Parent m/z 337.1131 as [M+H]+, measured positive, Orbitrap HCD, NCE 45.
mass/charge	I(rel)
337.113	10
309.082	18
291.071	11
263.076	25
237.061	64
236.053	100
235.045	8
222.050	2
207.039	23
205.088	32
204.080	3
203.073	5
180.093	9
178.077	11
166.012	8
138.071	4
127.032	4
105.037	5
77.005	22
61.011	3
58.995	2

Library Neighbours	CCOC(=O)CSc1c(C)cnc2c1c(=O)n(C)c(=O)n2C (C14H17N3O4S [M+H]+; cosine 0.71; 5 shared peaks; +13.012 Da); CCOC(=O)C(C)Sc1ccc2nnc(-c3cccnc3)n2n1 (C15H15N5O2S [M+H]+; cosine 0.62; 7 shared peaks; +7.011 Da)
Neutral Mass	336.1056
Candidate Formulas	C15H23ClFO3P (+0.3 ppm), C15H17FN4O2S (+0.6 ppm), C10H20F3N2O5P (-1.1 ppm), C14H22ClFN2O2S (-4.9 ppm); 40 CHNOPSFCl formulas within 5 ppm
Formula	C15H17FN4O2S
Precursor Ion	C15H18FN4O2S+
Fragments	263.076 C12H12FN4S+; 237.061 C10H10FN4S+; 205.088 C10H10FN4+
Rdbe	9
Smiles	c1cc(N2CCn3c(SC(C)C(=O)OCC)nnc32)ccc1F
